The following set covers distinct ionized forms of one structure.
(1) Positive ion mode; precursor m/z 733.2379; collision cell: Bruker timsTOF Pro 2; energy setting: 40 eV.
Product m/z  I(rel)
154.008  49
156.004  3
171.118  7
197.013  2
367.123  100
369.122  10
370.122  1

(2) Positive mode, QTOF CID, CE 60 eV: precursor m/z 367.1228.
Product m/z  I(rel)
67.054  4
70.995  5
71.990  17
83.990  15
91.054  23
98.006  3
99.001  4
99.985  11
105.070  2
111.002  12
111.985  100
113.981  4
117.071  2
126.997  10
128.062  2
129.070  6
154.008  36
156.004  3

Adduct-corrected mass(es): 366.1153 from 733.2379 as [2M+H]+, 366.1155 from 367.1228 as [M+H]+.
Q: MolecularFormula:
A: C19H18N4O2S
Q: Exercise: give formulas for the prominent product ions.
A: from the [2M+H]+ precursor, 367.123 C19H19N4O2S+; 171.118 C13H15+; 154.008 C5H4N3OS+
Q: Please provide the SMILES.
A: O=C(NC1CC2CC1CC2c1ccccc1)c1nnc(-c2cscn2)o1
